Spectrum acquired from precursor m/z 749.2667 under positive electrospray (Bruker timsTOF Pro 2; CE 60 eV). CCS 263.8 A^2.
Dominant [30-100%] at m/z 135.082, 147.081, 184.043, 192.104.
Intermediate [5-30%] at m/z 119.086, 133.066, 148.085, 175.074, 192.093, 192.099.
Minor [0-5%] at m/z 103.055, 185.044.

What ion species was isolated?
[2M+H]+
Neutral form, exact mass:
374.1300
Proposed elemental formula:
C19H22N2O4S
What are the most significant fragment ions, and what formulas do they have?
184.043 C8H10NO2S+, 175.074 C11H11O2+, 147.081 C10H11O+, 135.082 C9H11O+, 133.066 C9H9O+
Which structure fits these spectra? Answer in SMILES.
c1cc(C(C)NC(=O)COc2ccc3c(c2)CCC3)cc(S(N)(=O)=O)c1
Putative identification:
2-(2,3-dihydro-1H-inden-5-yloxy)-N-[1-(3-sulfamoylphenyl)ethyl]acetamide
